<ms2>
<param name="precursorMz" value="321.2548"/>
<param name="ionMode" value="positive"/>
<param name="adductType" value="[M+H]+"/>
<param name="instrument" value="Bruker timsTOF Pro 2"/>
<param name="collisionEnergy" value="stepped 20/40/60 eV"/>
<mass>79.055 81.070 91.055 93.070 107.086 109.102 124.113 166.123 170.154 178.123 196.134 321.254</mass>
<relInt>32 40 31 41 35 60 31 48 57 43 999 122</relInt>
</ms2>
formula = C19H32N2O2
smiles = O=C(NCC1(C2CC2)CCC1)N1CCC(C2CCOCC2)CC1
name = N-[(1-cyclopropylcyclobutyl)methyl]-4-(oxan-4-yl)piperidine-1-carboxamide
